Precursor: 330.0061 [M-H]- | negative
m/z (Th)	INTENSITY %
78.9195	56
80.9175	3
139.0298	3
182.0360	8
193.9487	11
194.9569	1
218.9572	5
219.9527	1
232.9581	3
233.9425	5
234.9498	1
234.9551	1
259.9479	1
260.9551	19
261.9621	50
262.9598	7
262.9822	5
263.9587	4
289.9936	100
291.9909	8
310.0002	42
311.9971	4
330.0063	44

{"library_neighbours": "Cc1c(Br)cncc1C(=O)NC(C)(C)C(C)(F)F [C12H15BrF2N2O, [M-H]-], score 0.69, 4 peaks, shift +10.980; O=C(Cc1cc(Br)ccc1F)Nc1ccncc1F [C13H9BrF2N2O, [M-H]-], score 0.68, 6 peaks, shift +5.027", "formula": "C12H12BrF2N3O", "precursor_ion": "C12H11BrF2N3O-", "diagnostic_ions": "78.9195 = bromide", "groups": "amide; benzene ring; imidazole; aryl bromide", "smiles": "C(C)N(CC(F)F)C(=O)c1cc(Br)cc2[nH]cnc12", "instrument": "Bruker timsTOF Pro 2", "collision_energy": "stepped 20/40/60 eV", "ccs": "159.0"}
